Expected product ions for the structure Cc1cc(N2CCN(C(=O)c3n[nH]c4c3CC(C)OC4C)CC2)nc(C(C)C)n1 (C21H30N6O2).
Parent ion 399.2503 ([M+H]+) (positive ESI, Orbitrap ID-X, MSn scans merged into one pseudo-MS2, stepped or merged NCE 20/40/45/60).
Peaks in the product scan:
high: 221.1762,178.1338
mid: 162.1025,164.1183,137.1073,204.1131
low: 121.0759,68.0494
